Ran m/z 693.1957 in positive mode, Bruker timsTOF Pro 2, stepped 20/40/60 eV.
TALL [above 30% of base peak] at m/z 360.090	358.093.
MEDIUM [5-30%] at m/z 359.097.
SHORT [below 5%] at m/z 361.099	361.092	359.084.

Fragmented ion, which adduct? [2M+Na]+. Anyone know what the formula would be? C16H18ClN3O3. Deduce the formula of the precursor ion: C32H36Cl2N6NaO6+.
